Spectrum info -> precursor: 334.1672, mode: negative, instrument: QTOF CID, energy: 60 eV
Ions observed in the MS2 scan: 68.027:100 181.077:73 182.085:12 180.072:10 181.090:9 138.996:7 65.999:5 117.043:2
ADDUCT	[M-H]-
CANDIDATE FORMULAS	C19H21N5O (-0.4 ppm), C18H25NO5 (+3.6 ppm), C8H24ClF2N9O (-4.7 ppm), C13H26ClN5O3 (+6.1 ppm); 26 CHNOPSFCl formulas within 10 ppm
FORMULA	C19H21N5O
GROUPS	amide, aniline nitrogen, benzene ring
SMILES	CN(c1ccccc1)c1ccccc1NC(=O)CCCn1cncn1
